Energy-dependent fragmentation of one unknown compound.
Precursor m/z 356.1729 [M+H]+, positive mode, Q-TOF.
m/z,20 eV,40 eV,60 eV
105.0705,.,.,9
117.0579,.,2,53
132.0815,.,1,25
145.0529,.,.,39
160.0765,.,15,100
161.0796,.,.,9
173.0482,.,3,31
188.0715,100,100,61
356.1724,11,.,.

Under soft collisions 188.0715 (C11H10NO2+) leads; under hard collisions 160.0765 (C10H10NO+) leads.
Fragments	188.0715 C11H10NO2+, 160.0765 C10H10NO+, 132.0815 C9H10N+, 117.0579 C8H7N+
Formula	C18H21N5O3
Smiles	CC1(C)C(=O)Nc2ccc(C(=O)N3CCCCC3c3nc(=O)[nH][nH]3)cc21
